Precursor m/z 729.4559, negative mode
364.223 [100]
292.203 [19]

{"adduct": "[2M-H]-", "formula": "C19H31N3O4", "fragments": "364.223 C19H30N3O4-, 292.203 C16H26N3O2-", "smiles": "CC(C)c1cc(C(=O)N(CCC(=O)O)C2CCOCC2)nn1C(C)(C)C", "instrument": "Bruker timsTOF Pro 2", "collision_energy": "40 eV", "ccs": "279.5"}
